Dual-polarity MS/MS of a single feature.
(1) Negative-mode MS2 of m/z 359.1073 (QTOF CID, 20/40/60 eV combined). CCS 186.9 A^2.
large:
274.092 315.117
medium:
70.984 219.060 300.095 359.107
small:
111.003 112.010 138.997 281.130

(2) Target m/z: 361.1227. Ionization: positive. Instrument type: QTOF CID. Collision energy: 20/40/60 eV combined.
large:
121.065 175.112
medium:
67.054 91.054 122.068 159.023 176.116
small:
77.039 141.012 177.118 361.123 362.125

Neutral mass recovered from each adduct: 360.1146 from 359.1073 as [M-H]-, 360.1154 from 361.1227 as [M+H]+.
{"formula": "C18H20N2O4S", "fragments": "from the [M+H]+ precursor, 175.112 C12H15O+; 159.023 C5H7N2O2S+; 121.065 C8H9O+; 91.054 C7H7+; 67.054 C5H7+", "smiles": "COc1cccc(C2(C(=O)NCc3nc(C(=O)O)cs3)CCCC2)c1"}
